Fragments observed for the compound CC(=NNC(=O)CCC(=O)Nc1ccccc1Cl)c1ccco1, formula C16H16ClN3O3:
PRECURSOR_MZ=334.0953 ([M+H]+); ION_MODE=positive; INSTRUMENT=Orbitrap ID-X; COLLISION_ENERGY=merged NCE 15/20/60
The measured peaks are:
  mz 53.0384, I 69
  mz 55.0176, I 40, assignment C3H3O+
  mz 65.0383, I 25
  mz 80.0491, I 42, assignment C5H6N+
  mz 81.0331, I 31
  mz 93.0331, I 94, assignment C6H5O+
  mz 108.0440, I 543, assignment C6H6NO+
  mz 125.0706, I 89, assignment C6H9N2O+
  mz 126.0102, I 21, assignment C6H5ClN+
  mz 139.0499, I 36, assignment C6H7N2O2+
  mz 154.0052, I 32, assignment C7H5ClNO+
  mz 207.0764, I 999, assignment C10H11N2O3+
  mz 210.0317, I 55, assignment C10H9ClNO2+
  mz 334.0966, I 52, assignment C16H17ClN3O3+
